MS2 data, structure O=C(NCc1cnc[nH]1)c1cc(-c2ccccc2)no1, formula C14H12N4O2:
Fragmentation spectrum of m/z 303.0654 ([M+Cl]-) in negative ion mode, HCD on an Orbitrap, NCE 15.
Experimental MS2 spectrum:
strong (>30%): 187.051 [C10H7N2O2-] 267.089 [C14H11N4O2-]
medium (5-30%): 41.998 [CNO-] 303.068
